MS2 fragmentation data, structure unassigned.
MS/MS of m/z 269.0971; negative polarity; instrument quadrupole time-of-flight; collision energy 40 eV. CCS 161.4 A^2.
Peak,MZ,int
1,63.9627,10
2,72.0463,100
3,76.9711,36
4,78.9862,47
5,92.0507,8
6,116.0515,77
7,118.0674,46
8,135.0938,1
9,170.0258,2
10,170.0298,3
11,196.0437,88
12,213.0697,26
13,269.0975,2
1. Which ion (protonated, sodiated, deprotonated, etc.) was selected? [M-H]-
2. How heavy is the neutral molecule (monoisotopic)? 270.1038
3. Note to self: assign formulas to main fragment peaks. 196.0437 C9H10NO2S-, 118.0674 C8H8N-, 116.0515 C8H6N-, 78.9862 CH3O2S-, 72.0463 C3H6NO-
4. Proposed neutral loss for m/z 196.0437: C3H7NO
5. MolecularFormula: C12H18N2O3S
6. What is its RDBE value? 5
7. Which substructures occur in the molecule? amide; aniline nitrogen; sulfonamide; benzene ring
8. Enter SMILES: CCC(=O)NC(C)c1ccccc1NS(C)(=O)=O
